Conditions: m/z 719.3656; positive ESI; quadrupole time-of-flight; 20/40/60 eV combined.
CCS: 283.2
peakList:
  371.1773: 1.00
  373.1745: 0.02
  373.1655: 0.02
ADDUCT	[2M+Na]+
NEUTRAL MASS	348.1871
FORMULA	C19H28N2O2S
